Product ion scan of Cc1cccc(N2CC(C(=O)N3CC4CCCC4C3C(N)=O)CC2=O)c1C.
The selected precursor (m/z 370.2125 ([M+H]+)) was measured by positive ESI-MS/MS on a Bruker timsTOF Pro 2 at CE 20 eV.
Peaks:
110.0973:21[C7H12N+] 134.0975:7[C9H12N+] 138.0921:6[C8H12NO+] 237.1242:23[C12H17N2O3+] 325.1922:100[C20H25N2O2+] 353.1864:9[C21H25N2O3+] 370.2136:52[C21H28N3O3+]
CCS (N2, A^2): 191.9
